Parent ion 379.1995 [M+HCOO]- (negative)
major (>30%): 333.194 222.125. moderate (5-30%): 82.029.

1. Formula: C17H26N4O3
2. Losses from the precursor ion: CH2O2 (formic acid from the adduct) to 333.194
3. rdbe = 7
4. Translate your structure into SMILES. Cc1cc(CNC(=O)C2CCCN(C(=O)NC3CCCC3)C2)no1
5. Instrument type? Bruker timsTOF Pro 2
6. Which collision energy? 20 eV
7. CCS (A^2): 192.6
